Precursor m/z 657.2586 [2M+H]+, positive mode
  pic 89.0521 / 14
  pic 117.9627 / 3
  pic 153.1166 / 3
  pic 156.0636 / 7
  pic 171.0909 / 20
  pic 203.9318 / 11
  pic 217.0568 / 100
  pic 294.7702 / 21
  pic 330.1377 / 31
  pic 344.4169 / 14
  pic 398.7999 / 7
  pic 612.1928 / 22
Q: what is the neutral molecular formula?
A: C13H15F3N6O
Q: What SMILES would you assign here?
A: CCCn1nnnc1Cn1nc(C2CC2)cc(C(F)(F)F)c1=O
Q: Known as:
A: 6-cyclopropyl-2-[(1-propyl-1H-1,2,3,4-tetrazol-5-yl)methyl]-4-(trifluoromethyl)-2,3-dihydropyridazin-3-one
Q: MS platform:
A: Bruker timsTOF Pro 2
Q: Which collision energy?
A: stepped 20/40/60 eV
Q: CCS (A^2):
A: 221.7
